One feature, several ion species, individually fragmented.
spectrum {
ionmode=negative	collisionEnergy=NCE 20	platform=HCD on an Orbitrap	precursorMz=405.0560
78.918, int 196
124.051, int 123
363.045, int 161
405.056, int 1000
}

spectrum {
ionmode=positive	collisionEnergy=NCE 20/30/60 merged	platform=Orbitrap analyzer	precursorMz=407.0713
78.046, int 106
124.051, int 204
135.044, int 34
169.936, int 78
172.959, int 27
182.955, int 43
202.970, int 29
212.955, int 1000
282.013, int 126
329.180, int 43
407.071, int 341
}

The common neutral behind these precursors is 406.0633 from 405.0560 as [M-H]-, 406.0640 from 407.0713 as [M+H]+.
{"formula": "C17H19BrN4O3", "fragments": "from the [M+H]+ precursor, 282.013 C12H13BrNO2+; 212.955 C8H6BrO2+; 135.044 C8H7O2+; 78.046 C6H6+", "smiles": "c1cc(Br)c(C(=O)N2CCC(n3cc(NC(C)=O)cn3)C2)cc1OC"}
